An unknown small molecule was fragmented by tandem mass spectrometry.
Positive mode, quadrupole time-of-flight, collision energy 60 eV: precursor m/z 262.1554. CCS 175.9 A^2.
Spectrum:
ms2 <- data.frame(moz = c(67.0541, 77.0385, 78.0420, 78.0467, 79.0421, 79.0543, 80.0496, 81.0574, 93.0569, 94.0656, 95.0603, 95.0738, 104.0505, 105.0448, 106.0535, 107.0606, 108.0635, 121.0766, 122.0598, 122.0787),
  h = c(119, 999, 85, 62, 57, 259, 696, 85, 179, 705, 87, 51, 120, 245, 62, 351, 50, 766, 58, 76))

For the [M+H]+ case the neutral comes to 262.1554 - 1.0073 = 261.1481 Da.
Even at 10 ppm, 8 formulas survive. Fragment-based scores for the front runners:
C7H19N9S -1.1 ppm, 89%
C14H19N3O2 +1.5 ppm, 98%
C7H16FN9O +7.4 ppm, 90%
Assigned: C14H19N3O2; ppm error +1.5; rings + double bonds 7.
Fragments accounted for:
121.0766 C7H9N2+, loss of C7H11NO2
107.0606 C6H7N2+, loss of C8H13NO2
105.0448 C6H5N2+, loss of C8H15NO2
104.0505 C7H6N+, loss of C7H14N2O2
94.0656 C6H8N+, loss of C8H12N2O2
93.0569 C6H7N+, loss of C8H13N2O2
80.0496 C5H6N+, loss of C9H14N2O2
79.0543 C6H7+, loss of C8H13N3O2
77.0385 C6H5+, loss of C8H15N3O2
Structural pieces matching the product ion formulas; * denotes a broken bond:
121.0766 *C1CC1c1cnn(C)c1
105.0448 *C1CC1c1cnn(*)c1
Everything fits (1R,2R)-2-(1-methyl-1H-pyrazol-4-yl)-N-[(1S,2R,4R)-7-oxabicyclo[2.2.1]heptan-2-yl]cyclopropane-1-carboxamide, C14H19N3O2, SMILES Cn1cc(C2CC2C(=O)NC2CC3CCC2O3)cn1.
